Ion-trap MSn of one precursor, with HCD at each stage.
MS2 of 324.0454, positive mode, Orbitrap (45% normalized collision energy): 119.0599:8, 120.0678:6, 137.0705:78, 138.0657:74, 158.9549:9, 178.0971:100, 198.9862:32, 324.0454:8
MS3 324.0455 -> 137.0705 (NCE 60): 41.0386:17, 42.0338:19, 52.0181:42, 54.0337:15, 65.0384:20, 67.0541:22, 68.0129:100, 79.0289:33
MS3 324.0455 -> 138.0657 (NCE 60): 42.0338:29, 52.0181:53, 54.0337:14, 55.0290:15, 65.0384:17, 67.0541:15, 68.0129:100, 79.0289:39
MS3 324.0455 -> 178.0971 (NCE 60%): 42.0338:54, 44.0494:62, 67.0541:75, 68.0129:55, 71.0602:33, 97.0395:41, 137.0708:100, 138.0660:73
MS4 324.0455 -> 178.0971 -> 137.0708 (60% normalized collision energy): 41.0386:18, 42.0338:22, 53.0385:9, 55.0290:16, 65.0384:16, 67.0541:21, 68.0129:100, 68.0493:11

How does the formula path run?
C12H15BrN5O+ -(C5H6BrN3)-> C7H9N2O+
C12H15BrN5O+ -(C6H7BrN2)-> C6H8N3O+
C12H15BrN5O+ -(C3H3BrN2)-> C9H12N3O+ -(C2H3N)-> C7H9N2O+
Adduct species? [M+H]+
Based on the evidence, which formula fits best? C12H14BrN5O
Best-matching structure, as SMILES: COc1cc(N2CC(Cn3cc(Br)cn3)C2)ncn1
